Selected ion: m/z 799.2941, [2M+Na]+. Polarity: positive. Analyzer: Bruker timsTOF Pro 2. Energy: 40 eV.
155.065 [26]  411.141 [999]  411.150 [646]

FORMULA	C22H20N4O3
